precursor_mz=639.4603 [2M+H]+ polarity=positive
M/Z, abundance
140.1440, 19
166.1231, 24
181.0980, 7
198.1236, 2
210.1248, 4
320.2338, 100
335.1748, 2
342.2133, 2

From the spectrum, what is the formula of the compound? C18H29N3O2. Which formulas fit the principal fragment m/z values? 320.2338 C18H30N3O2+, 210.1248 C10H16N3O2+, 181.0980 C9H13N2O2+, 166.1231 C10H16NO+, 140.1440 C9H18N+. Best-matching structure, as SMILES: Cc1noc(C)c1CCCNC(=O)N1CC(C)C2CCCCC21. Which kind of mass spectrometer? Bruker timsTOF Pro 2. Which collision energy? 40 eV. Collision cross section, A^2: 250.7.
